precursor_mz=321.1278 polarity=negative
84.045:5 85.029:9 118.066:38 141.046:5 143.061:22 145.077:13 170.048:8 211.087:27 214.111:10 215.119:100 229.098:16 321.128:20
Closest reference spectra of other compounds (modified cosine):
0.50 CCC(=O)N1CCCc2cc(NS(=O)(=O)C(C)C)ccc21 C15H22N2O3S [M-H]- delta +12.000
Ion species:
[M-H]-
Which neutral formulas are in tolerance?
C16H22N2O3S (-0.1 ppm), C14H24F2N2S2 (+0.6 ppm), C17H15FN6 (+2.7 ppm); 21 CHNOPSFCl formulas within 5 ppm
Chemical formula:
C16H22N2O3S
Functional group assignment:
amide; aniline nitrogen; sulfonamide; benzene ring
Deduced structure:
CC(C)S(=O)(=O)Nc1ccc2c(c1)CN(C(=O)C1CC1)CC2
Instrument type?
Orbitrap ID-X, MSn scans merged into one pseudo-MS2
Collision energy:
merged NCE 20/40/45/60
